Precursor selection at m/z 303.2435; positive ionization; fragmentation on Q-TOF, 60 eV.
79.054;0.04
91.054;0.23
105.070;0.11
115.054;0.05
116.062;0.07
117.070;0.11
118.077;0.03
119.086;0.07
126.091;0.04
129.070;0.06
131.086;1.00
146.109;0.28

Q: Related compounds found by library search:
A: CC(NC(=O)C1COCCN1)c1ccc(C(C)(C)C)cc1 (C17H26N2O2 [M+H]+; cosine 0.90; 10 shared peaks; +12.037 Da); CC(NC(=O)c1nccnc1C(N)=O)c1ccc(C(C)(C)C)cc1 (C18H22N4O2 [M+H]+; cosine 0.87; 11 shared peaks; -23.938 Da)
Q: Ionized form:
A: [M+H]+
Q: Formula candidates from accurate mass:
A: C19H30N2O (+1.4 ppm), C17H35O2P (-4.1 ppm), C16H34N2OS (-9.8 ppm); 6 CHNOPSFCl formulas within 10 ppm
Q: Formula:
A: C19H30N2O
Q: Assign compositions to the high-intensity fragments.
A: 146.109 C11H14+; 131.086 C10H11+; 91.054 C7H7+
Q: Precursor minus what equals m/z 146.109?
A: C8H17N2O
Q: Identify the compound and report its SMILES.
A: C(N)(=O)CC1CCCN(CCc2ccc(C(C)(C)C)cc2)C1
